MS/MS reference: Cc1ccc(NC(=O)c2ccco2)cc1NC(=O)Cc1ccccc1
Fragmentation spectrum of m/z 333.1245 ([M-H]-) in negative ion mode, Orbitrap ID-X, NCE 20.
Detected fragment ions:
> 91.0547: 3 (C7H7-)
> 215.0817: 7 (C12H11N2O2-)
> 241.0609: 37 (C13H9N2O3-)
> 265.0973: 10 (C16H13N2O2-)
> 333.1236: 100 (C20H17N2O3-)
